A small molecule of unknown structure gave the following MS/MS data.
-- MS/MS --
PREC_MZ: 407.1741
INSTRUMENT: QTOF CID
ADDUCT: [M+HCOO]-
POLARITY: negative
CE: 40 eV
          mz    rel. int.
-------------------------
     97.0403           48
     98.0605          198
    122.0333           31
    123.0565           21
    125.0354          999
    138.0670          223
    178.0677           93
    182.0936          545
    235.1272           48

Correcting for [M+HCOO]-, the parent compound comes out at 407.1741 - 44.9982 = 362.1759 Da.
With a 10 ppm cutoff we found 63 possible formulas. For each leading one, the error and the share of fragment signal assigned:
C19H27N2O3P -0.1 ppm, 100%
C18H23FN4O3 +1.3 ppm, 100%
C14H22N10S +2.6 ppm, 100%
C16H20F2N8 -5.5 ppm, 100%
Equal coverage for C18H23FN4O3 and C14H22N10S in the MS/MS; the formula we report is C18H23FN4O3 (+1.3 ppm, RDBE 9).
Assign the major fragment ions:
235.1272 C13H16FN2O-, loss of C6H8N2O4
182.0936 C8H12N3O2-, loss of C11H12FNO3
178.0677 C10H9FNO-, loss of C9H15N3O4
138.0670 C6H8N3O-, loss of C13H16FNO4
125.0354 C5H5N2O2-, loss of C14H19FN2O3
98.0605 C5H8NO-, loss of C14H16FN3O4
97.0403 C4H5N2O-, loss of C15H19FN2O4
Pieces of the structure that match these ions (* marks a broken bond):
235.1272 *C(C)CN(*)C(=O)NC(C)c1ccc(F)c(C)c1
182.0936 *N1CC(C)OC(c2nc(C)no2)C1
178.0677 *C(=O)NC(C)c1ccc(F)c(C)c1
125.0354 *CC(O*)c1nc(C)no1
Record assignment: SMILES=Cc1noc(C2CN(C(=O)NC(C)c3ccc(F)c(C)c3)CC(C)O2)n1; formula=C18H23FN4O3
